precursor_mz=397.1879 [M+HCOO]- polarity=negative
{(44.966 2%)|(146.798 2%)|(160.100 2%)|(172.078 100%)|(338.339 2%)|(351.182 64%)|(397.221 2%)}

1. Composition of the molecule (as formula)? C20H24N4O2
2. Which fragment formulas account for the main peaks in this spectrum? 351.182 C20H23N4O2-; 172.078 C11H10NO-
3. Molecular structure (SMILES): n1ncn(C)c1C1CC(O)C(CNC(=O)c2ccc3c(c2)CCC=C3)C1
4. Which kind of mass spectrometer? Bruker timsTOF Pro 2
5. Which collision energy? 40 eV
6. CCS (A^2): 273.4
